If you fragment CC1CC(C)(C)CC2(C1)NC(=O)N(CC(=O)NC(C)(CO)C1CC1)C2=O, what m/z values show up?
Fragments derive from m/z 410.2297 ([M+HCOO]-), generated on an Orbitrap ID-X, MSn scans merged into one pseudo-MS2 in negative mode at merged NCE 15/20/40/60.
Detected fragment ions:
41.998	31
169.098	4
171.114	4
206.118	10
209.129	9
223.145	6
321.218	3
364.224	100
